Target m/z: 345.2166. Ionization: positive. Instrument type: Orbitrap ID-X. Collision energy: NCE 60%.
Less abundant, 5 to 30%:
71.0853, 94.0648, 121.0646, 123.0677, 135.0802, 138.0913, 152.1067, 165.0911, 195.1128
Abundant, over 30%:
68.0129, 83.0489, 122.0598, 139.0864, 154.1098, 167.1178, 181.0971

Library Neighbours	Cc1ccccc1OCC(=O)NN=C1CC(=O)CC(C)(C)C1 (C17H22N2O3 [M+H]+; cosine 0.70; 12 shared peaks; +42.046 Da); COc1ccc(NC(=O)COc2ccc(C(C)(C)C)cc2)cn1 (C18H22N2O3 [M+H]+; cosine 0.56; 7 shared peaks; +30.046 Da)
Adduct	[M+H]+
Formula	C20H28N2O3
Smiles	Cc1ccc(C(C)C)c(OCC(=O)NN=C2CC(=O)CC(C)(C)C2)c1
